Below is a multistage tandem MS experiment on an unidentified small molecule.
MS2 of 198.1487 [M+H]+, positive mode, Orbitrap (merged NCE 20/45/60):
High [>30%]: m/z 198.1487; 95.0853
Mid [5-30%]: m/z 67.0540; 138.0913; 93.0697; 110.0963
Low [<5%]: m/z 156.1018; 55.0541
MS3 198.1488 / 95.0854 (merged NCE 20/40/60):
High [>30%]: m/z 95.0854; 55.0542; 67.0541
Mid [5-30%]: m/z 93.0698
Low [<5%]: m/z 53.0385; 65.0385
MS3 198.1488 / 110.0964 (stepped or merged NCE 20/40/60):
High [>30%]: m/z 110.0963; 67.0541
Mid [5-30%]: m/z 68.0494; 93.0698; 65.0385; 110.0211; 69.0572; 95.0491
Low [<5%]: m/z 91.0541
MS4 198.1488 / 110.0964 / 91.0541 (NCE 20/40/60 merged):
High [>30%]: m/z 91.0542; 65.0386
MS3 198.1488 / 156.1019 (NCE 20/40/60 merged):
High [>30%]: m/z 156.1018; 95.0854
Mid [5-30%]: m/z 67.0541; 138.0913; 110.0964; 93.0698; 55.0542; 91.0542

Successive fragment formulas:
C11H20NO2+, minus C4H9NO2 gives C7H11+
C11H20NO2+, minus C4H8O2 gives C7H12N+, minus H5N gives C7H7+
C11H20NO2+, minus C3H6 gives C8H14NO2+
{"formula": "C11H19NO2", "name": "8-(propan-2-yl)-8-azabicyclo[3.2.1]octane-3-carboxylic acid", "smiles": "CC(C)N1C2CCC1CC(C(=O)O)C2"}
